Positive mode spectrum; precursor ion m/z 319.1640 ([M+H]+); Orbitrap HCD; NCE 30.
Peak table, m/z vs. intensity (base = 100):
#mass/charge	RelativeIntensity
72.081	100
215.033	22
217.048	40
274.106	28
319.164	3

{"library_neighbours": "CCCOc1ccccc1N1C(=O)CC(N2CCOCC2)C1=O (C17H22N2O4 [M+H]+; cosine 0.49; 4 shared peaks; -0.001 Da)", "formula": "C18H23FN2S", "fragments": "274.106 C16H17FNS+; 217.048 C13H10FS+; 215.033 C13H8FS+; 72.081 C4H10N+", "neutral_losses": "C2H7N (dimethylamine or ethylamine) to 274.106", "smiles": "C(c1ccccc1Sc1ccccc1F)N(C)CCN(C)C"}
